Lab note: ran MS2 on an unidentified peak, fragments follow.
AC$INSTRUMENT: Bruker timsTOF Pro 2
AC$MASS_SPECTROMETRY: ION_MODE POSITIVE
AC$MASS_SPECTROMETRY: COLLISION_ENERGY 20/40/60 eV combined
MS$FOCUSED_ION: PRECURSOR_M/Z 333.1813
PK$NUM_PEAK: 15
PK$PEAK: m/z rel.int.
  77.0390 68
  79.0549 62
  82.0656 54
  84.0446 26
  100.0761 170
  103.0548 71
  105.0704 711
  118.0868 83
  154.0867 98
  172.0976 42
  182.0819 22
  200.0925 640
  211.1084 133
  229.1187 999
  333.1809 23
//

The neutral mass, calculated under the [M+H]+ assumption, is 333.1813 - 1.0073 = 332.1740 Da.
We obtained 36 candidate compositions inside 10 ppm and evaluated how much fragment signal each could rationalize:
C18H24N2O4 +1.3 ppm, 100%
C15H25FN2O5 -2.2 ppm, 98%
C13H25ClN6O2 +3.8 ppm, 96%
C15H28N2O4S -8.9 ppm, 98%
Given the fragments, C18H24N2O4 is the most plausible formula (+1.3 ppm; RDBE 8).
Identify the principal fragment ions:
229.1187 C10H17N2O4+, loss of C8H8
211.1084 C10H15N2O3+, loss of C8H10O
200.0925 C9H14NO4+, loss of C9H11N
154.0867 C8H12NO2+, loss of C10H13NO2
118.0868 C5H12NO2+, loss of C13H13NO2
105.0704 C8H9+, loss of C10H16N2O4
100.0761 C5H10NO+, loss of C13H15NO3
Taken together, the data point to C1(CO)CC(O)CN1C(=O)C1CC(=O)N(C(C)c2ccccc2)C1 (C18H24N2O4).
